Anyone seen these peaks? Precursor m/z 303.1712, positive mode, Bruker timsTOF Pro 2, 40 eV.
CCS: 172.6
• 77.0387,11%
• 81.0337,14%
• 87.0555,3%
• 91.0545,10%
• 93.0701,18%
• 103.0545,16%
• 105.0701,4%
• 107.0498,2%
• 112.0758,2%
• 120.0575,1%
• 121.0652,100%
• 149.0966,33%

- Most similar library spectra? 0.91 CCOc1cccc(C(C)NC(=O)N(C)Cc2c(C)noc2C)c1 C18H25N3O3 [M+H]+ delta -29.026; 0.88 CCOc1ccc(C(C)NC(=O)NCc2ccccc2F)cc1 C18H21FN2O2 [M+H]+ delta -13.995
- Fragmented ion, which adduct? [M+H]+
- Deduce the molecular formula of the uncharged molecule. C17H22N2O3
- MS2 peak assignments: 149.0966 C10H13O+; 121.0652 C8H9O+; 105.0701 C8H9+; 103.0545 C8H7+; 93.0701 C7H9+; 91.0545 C7H7+; 81.0337 C5H5O+; 77.0387 C6H5+
- Which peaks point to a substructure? 91.0545 = benzyl/tropylium, 77.0387 = phenyl
- Degrees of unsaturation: 8
- Key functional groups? urea; benzene ring; furan
- SMILES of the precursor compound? CCOc1cccc(C(C)NC(=O)N(C)Cc2ccco2)c1
- Can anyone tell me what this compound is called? 1-[1-(3-ethoxyphenyl)ethyl]-3-[(furan-2-yl)methyl]-3-methylurea
